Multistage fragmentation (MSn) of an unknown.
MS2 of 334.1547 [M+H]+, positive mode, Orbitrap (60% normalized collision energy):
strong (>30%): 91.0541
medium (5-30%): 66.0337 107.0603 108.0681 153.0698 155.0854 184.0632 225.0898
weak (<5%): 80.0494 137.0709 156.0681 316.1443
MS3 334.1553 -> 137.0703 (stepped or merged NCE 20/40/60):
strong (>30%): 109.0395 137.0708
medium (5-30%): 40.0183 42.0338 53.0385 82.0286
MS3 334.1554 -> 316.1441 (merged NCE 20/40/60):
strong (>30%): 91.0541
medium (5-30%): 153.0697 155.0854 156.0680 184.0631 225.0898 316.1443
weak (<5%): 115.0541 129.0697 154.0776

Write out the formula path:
C20H20N3O2+ -(C13H11NO)-> C7H9N2O+
C20H20N3O2+ -(H2O)-> C20H18N3O+
Which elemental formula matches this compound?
C20H19N3O2
Which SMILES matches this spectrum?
c1(C)ncnc(C(=O)Nc2ccc(OCc3ccccc3)cc2)c1C
